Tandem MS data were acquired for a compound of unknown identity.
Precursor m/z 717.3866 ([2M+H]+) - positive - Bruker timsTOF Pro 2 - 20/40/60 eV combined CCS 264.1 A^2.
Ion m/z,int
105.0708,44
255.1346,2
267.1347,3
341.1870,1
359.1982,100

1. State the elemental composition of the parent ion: C40H53N4O8+
2. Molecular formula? C20H26N2O4
3. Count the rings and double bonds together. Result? 9
4. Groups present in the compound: carboxylic acid, amide, lactam, benzene ring
5. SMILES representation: Cc1ccc(CN2CC(C(=O)NC3CCC(C(=O)O)CC3)CC2=O)cc1
